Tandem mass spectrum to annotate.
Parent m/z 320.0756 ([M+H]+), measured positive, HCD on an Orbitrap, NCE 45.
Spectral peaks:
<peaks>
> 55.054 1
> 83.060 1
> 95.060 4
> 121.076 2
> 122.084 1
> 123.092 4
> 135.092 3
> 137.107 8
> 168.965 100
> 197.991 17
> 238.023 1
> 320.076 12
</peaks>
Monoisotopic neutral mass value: 319.0684. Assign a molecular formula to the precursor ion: C15H19BrN3+. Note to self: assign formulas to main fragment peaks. 197.991 C8H9BrN+; 168.965 C7H6Br+; 137.107 C8H13N2+. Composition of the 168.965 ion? C7H6Br+. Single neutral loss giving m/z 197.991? C7H10N2. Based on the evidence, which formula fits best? C15H18BrN3. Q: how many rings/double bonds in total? 8. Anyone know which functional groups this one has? tertiary amine; benzene ring; pyrazole; aryl bromide. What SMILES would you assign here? Cc1cnn(CC2CN(Cc3cccc(Br)c3)C2)c1. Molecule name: 1-({1-[(3-bromophenyl)methyl]azetidin-3-yl}methyl)-4-methyl-1H-pyrazole.
